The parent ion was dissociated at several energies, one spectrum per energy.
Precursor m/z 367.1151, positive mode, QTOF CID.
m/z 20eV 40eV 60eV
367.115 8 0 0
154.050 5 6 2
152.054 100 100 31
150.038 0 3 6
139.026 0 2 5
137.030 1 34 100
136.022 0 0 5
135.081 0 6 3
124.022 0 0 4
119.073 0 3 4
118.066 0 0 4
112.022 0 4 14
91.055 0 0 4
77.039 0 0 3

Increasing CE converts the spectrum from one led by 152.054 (C8H10NS+) to one led by 137.030 (C7H7NS+).
1. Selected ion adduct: [M+H]+
2. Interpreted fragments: 152.054 C8H10NS+; 137.030 C7H7NS+; 112.022 C5H6NS+
3. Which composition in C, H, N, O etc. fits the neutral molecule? C17H22N2O3S2
4. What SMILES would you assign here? COc1cc(C)c(S(=O)(=O)NC2(c3nc(C)cs3)CCC2)cc1C
